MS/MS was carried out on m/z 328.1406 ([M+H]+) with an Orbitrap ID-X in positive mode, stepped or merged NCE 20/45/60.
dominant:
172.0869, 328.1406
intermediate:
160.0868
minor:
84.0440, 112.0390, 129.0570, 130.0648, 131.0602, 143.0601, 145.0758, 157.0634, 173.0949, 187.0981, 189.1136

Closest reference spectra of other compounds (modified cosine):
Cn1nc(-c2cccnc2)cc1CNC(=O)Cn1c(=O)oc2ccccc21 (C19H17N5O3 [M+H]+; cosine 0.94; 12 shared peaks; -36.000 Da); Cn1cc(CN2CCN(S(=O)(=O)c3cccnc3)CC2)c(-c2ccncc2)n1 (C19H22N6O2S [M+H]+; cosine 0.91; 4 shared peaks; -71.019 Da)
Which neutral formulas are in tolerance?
C15H25Cl2F2N (+0.3 ppm), C16H17N5O3 (+0.6 ppm), C16H25NO2S2 (+2.0 ppm), C13H24ClF2N3S (-4.4 ppm); 21 CHNOPSFCl formulas within 5 ppm
What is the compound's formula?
C16H17N5O3
SMILES:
Cn1nc(-c2cccnc2)cc1CNC(=O)CN1C(=O)CCC1=O
